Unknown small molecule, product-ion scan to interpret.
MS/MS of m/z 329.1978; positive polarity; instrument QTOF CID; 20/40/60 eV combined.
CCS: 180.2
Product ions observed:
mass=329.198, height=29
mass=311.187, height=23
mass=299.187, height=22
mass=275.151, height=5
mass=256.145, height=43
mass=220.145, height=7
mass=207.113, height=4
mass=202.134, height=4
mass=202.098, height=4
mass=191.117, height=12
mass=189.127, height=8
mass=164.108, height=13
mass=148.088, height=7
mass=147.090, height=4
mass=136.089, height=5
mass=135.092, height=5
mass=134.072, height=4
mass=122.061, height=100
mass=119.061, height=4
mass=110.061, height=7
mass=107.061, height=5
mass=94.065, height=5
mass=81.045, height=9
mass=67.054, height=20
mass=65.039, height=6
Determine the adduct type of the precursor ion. [M+H]+
Which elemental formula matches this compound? C18H24N4O2
What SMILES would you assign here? c1cc(C2OCCC2NCc2ncc(C3CC3)o2)n(CC2CC2)n1
